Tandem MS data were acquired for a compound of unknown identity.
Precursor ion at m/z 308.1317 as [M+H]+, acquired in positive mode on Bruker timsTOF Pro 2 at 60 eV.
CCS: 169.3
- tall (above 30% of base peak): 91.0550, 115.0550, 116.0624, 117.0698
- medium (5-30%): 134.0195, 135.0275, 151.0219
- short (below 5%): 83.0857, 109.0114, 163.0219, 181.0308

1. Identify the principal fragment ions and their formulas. 134.0195 C8H6S+, 117.0698 C9H9+, 116.0624 C9H8+, 115.0550 C9H7+, 91.0550 C7H7+
2. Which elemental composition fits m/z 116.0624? C9H8+
3. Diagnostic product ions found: 91.0550 = benzyl/tropylium
4. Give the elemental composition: C16H21NO3S
5. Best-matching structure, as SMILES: CC1(NC(=O)C2CCS(=O)(=O)c3ccccc32)CCCC1
6. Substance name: N-(1-methylcyclopentyl)-1,1-dioxo-3,4-dihydro-2H-1lambda6-benzothiopyran-4-carboxamide
